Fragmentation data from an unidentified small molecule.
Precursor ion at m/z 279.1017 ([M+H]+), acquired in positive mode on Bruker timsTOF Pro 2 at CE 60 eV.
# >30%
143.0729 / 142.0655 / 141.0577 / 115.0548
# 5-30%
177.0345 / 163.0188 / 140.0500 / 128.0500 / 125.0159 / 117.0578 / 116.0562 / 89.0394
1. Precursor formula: C13H16ClN4O+
2. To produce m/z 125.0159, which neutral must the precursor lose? C6H10N4O
3. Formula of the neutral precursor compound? C13H15ClN4O
4. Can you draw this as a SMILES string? CC(=O)N(C)Cc1cn(-c2ccc(Cl)cc2C)nn1
